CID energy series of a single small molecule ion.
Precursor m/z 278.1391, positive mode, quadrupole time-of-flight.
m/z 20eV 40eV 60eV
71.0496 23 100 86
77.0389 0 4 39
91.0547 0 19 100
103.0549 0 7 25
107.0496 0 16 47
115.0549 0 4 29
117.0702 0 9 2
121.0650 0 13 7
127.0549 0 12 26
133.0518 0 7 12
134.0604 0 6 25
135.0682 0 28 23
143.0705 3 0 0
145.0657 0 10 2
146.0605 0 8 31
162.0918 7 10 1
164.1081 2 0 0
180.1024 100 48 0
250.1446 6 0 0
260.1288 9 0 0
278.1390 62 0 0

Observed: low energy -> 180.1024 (C10H14NO2+) base peak; high energy -> 91.0547 (C7H7+) base peak.
Question: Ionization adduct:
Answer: [M+H]+
Question: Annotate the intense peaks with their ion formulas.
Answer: 180.1024 C10H14NO2+; 146.0605 C9H8NO+; 145.0657 C10H9O+; 135.0682 C8H9NO+; 134.0604 C8H8NO+; 133.0518 C8H7NO+; 127.0549 C10H7+; 121.0650 C8H9O+
Question: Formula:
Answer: C15H19NO4
Question: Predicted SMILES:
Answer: C1CN(C(=O)C2CCCO2)CC(c2cccc(O)c2)O1
